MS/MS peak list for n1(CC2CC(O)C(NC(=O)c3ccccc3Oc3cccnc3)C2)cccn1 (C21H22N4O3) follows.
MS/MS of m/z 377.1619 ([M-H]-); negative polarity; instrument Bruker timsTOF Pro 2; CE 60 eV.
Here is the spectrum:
> 30 %: 93.0346 [C6H5O-]
5–30 %: 137.0245, 93.0455 [C5H5N2-], 67.0302 [C3H3N2-]
Collision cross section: 187.6
